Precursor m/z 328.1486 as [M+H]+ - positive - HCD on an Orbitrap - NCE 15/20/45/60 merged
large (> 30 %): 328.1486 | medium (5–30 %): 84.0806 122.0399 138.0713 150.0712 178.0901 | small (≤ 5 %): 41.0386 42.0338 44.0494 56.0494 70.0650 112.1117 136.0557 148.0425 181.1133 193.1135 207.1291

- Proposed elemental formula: C15H22FN3O2S
- Which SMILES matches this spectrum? O=S(=O)(NCCN1CCN(c2ccc(F)cc2)CC1)C1CC1
